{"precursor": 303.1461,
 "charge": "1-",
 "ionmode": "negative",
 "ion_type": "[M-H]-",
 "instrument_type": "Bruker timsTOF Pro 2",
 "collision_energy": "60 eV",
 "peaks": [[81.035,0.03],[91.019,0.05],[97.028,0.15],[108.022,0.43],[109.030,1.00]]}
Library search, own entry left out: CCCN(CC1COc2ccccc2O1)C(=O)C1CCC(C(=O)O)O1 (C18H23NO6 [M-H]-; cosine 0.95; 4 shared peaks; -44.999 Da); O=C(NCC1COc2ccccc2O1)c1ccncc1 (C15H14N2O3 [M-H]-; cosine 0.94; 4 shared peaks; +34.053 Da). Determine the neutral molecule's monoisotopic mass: 304.1535. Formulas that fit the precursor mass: C15H20N4O3 (-0.5 ppm), C7H22ClFN8O2 (-1.5 ppm), C10H21ClN8O (+2.3 ppm), C14H24O7 (+3.9 ppm), C15H23ClF2N2 (+5.2 ppm); 22 CHNOPSFCl formulas within 10 ppm. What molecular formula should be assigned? C15H20N4O3. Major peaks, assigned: 109.030 C6H5O2-; 108.022 C4H2N3O-; 91.019 C6H3O-. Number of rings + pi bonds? 8. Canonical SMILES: C(C1COc2ccccc2O1)N(CCC)Cc1nc(=O)[nH][nH]1.
